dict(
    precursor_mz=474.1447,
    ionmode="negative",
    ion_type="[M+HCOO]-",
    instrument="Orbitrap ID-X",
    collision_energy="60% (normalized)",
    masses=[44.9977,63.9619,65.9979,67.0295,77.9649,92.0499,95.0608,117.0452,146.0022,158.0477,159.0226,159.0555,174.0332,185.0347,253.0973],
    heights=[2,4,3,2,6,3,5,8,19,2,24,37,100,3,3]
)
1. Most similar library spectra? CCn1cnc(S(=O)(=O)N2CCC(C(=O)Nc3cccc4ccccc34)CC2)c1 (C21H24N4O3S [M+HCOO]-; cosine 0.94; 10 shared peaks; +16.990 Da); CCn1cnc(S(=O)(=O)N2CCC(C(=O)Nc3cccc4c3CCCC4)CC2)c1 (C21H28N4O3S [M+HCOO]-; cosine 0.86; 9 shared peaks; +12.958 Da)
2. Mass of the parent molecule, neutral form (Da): 429.1471
3. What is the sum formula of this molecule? C20H23N5O4S
4. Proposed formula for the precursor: C21H24N5O6S-
5. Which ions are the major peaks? 95.0608 C5H7N2-; 77.9649 NO2S-; 63.9619 O2S-
6. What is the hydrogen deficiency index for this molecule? 12
7. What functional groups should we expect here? amide; sulfonamide; benzene ring; piperidine; imidazole
8. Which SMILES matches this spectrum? CCn1cnc(S(=O)(=O)N2CCC(C(=O)Nc3cccc(-c4ccno4)c3)CC2)c1
9. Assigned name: 1-[(1-ETHYL-1H-IMIDAZOL-4-YL)SULFONYL]-N-[3-(1,2-OXAZOL-5-YL)PHENYL]PIPERIDINE-4-CARBOXAMIDE
